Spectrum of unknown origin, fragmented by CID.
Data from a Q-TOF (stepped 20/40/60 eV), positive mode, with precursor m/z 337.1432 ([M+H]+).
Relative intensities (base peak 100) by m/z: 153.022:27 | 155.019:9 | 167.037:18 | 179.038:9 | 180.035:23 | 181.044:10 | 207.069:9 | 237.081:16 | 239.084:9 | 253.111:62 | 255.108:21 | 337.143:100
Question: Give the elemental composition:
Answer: C16H21ClN4O2
Question: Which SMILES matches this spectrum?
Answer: Cc1nc(CNc2cc(Cl)ccc2N2CCC(CO)CC2)no1
